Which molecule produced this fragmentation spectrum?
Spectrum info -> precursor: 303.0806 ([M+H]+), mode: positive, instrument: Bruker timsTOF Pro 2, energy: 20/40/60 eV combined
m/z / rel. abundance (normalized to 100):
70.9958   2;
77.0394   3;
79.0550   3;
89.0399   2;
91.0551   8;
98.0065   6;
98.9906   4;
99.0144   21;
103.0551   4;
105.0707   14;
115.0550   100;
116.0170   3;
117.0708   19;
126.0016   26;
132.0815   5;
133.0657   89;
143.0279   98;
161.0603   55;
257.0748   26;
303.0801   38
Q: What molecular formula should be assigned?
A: C15H14N2O3S
Q: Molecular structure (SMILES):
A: C1C(NC(=O)Cc2cncs2)c2ccccc2C1C(=O)O
Q: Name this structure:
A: 3-[2-(1,3-thiazol-5-yl)acetamido]-2,3-dihydro-1H-indene-1-carboxylic acid
